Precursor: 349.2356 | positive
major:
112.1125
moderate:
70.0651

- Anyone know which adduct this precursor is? [M+H]+
- what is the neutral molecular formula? C17H28N6O2
- In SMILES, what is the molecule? Cc1nnc2n1CC(C(=O)N(C)C)N(C(=O)CN1CCC(C)CC1)C2
- Identity: N,N,3-trimethyl-7-[2-(4-methylpiperidin-1-yl)acetyl]-5H,6H,7H,8H-[1,2,4]triazolo[4,3-a]pyrazine-6-carboxamide
- MS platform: Bruker timsTOF Pro 2
- CE: 40 eV
- Collision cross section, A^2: 182.7
